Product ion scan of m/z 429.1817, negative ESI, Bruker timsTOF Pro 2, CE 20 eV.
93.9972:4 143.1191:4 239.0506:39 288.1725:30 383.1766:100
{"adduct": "[M+HCOO]-", "formula": "C17H28N4O4S", "precursor_ion": "C18H29N4O6S-", "fragments": "383.1766 C17H27N4O4S-, 288.1725 C16H22N3O2-, 143.1191 C7H15N2O-, 93.9972 CH4NO2S-", "smiles": "CNS(=O)(=O)Cc1ccc(CNC(=O)N(C)CC(=O)NC(C)(C)C)cc1"}
